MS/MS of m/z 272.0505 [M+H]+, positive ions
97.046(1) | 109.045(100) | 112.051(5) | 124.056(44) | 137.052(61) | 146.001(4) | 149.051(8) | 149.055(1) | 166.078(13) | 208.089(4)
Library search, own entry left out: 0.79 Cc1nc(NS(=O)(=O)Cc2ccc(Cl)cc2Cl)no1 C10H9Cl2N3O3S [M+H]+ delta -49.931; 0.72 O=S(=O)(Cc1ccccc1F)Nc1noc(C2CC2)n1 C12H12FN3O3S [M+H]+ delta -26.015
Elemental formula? C10H10FN3O3S
Major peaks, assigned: 146.001 C3H4N3O2S+; 109.045 C7H6F+
Compound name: 1-(3-fluorophenyl)-N-(5-methyl-1,2,4-oxadiazol-3-yl)methanesulfonamide
Structure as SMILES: Cc1nc(NS(=O)(=O)Cc2cccc(F)c2)no1
Instrument: Bruker timsTOF Pro 2
Which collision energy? 20 eV
CCS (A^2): 149.2
